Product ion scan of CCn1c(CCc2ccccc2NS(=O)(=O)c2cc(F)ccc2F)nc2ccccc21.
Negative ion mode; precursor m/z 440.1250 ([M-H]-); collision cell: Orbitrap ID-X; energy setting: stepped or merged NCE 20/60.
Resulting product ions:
63.9618 | 4%; 93.0139 | 5%; 113.0202 | 100%; 129.0154 | 3%; 131.0607 | 24%; 159.0920 | 4%; 176.9818 | 16%; 197.0638 | 7%; 216.0619 | 10%; 236.1183 | 11%; 261.0256 | 12%; 440.1249 | 50%
